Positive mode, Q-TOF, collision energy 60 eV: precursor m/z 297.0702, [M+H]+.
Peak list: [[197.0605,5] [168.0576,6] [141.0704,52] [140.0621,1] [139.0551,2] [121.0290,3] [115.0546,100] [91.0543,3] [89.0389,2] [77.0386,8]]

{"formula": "C16H12N2O2S", "smiles": "O=C(Nc1nccs1)c1ccc(Oc2ccccc2)cc1"}
